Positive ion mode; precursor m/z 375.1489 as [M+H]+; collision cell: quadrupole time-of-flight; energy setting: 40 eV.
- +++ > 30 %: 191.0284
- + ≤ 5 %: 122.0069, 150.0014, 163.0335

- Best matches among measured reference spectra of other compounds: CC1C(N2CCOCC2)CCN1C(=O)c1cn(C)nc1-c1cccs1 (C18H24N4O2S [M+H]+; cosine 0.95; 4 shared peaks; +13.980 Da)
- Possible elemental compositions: C18H22N4O3S (+1.0 ppm), C15H21ClF2N6O (-4.6 ppm), C22H24ClFO2 (-8.7 ppm); 104 CHNOPSFCl formulas within 10 ppm
- Top-ranked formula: C18H22N4O3S
- What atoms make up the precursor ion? C18H23N4O3S+
- Enter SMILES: Cn1cc(C(=O)N2CCN(C(=O)C3CCCO3)CC2)c(-c2cccs2)n1
